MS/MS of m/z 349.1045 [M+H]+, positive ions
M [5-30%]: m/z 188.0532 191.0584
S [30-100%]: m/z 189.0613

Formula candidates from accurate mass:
C17H20N2O2S2 (+1.7 ppm), C13H20ClF3O5 (+6.0 ppm), C16H19ClF2O4 (+9.3 ppm); 106 CHNOPSFCl formulas within 10 ppm
Q: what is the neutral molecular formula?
C17H20N2O2S2
Assign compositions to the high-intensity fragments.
189.0613 C11H11NS+, 188.0532 C11H10NS+
Groups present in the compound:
sulfone, nitrile, benzene ring, thiazole
Deduced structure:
Cc1nc(-c2ccccc2)sc1CS(=O)(=O)CCC(C)(C)C#N
Instrument:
Bruker timsTOF Pro 2
CE:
40 eV
CCS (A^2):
183.1
